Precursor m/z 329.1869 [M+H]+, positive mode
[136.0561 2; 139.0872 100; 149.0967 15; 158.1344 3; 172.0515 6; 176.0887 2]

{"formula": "C19H24N2O3", "precursor_ion": "C19H25N2O3+", "fragments": "149.0967 C10H13O+, 139.0872 C7H11N2O+", "smiles": "CCC(CC(=O)Nc1c(C)ccn(C)c1=O)c1ccc(OC)cc1", "instrument": "Orbitrap ID-X", "collision_energy": "NCE 30"}
